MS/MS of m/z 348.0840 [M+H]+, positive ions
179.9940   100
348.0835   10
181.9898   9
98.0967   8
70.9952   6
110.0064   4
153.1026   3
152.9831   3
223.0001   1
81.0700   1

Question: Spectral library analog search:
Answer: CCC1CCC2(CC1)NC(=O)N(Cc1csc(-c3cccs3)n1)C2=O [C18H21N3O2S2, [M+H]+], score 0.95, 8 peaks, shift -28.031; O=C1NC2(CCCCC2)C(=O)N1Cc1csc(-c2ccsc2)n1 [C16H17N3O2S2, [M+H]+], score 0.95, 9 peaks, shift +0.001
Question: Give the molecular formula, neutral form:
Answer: C16H17N3O2S2
Question: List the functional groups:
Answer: imide; urea; thiophene; thiazole
Question: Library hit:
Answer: 3-{[2-(thiophen-2-yl)-1,3-thiazol-4-yl]methyl}-1,3-diazaspiro[4.5]decane-2,4-dione
Question: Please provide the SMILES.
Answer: O=C1NC2(CCCCC2)C(=O)N1Cc1csc(-c2cccs2)n1
Question: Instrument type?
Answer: Bruker timsTOF Pro 2
Question: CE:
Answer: 40 eV
Question: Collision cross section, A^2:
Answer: 180.2
